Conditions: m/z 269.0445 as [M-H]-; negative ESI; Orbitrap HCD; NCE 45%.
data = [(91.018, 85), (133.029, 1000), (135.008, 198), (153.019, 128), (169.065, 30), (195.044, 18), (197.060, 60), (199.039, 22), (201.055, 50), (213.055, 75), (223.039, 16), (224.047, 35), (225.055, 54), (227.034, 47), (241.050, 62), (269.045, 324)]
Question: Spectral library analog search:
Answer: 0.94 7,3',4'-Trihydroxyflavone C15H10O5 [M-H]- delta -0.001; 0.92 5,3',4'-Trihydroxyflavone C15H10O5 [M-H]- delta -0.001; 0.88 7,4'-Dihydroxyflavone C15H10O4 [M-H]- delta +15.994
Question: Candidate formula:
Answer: C15H10O5
Question: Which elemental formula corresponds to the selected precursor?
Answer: C15H9O5-
Question: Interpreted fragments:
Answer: 241.050 C14H9O4-, 213.055 C13H9O3-, 135.008 C7H3O3-, 133.029 C8H5O2-, 91.018 C6H3O-
Question: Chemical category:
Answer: Phenylpropanoids and polyketides / Aurone flavonoids
Question: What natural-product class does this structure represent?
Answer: Shikimates and Phenylpropanoids / Flavonoids / Aurones
Question: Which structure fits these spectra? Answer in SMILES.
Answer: O=C1C(=Cc2ccc(O)c(O)c2)Oc2cc(O)ccc21
Question: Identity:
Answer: Sulfuretin
Question: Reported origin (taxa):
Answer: Toxicodendron vernicifluum, Dalbergia odorifera, Astragalus microcephalus, among others
